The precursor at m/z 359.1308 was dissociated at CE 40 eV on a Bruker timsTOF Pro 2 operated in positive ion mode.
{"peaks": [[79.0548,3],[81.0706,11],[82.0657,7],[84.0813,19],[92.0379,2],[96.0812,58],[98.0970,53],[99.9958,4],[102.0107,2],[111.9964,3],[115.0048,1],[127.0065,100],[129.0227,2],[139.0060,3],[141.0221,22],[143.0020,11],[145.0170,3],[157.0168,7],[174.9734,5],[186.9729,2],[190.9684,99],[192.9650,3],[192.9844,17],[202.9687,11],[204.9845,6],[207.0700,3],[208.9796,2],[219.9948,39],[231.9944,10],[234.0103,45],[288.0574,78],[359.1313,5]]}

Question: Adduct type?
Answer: [M+H]+
Question: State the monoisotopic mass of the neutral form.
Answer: 358.1230
Question: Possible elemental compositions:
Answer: C15H23ClN4O2S (+1.4 ppm), C13H19FN6O3S (+3.3 ppm), C10H17F3N6O5 (+6.3 ppm), C21H20F2OS (+9.0 ppm); 92 CHNOPSFCl formulas within 10 ppm
Question: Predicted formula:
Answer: C15H23ClN4O2S
Question: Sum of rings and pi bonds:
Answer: 6
Question: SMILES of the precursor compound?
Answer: Nc1ncc(Cl)cc1S(=O)(=O)N1CCCCC(N2CCCC2)C1
